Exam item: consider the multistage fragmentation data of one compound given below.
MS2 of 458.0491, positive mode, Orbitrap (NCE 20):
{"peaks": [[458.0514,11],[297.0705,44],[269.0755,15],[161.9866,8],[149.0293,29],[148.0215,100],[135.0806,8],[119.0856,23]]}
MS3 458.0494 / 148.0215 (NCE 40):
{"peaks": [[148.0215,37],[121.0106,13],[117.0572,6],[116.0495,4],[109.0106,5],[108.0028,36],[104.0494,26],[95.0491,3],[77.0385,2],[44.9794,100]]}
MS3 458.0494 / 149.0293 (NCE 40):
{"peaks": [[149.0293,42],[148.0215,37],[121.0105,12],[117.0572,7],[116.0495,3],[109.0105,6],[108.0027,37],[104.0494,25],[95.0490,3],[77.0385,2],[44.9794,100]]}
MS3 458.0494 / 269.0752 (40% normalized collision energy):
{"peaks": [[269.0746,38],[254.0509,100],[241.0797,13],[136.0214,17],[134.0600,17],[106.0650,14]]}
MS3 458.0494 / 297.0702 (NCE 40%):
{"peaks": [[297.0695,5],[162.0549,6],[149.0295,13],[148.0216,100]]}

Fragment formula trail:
C22H18Cl2N3O2S+, minus C14H12Cl2N2O2 gives C8H6NS+
C22H18Cl2N3O2S+, minus C14H11Cl2N2O2 gives C8H7NS+
C22H18Cl2N3O2S+, minus C7H5Cl2NO gives C15H13N2OS+
Adduct	[M+H]+
Formula	C22H17Cl2N3O2S
Smiles	Cc1cc(OCc2nc3ccccc3s2)ccc1NC(=O)Nc1ccc(Cl)c(Cl)c1
Name	diflapolin
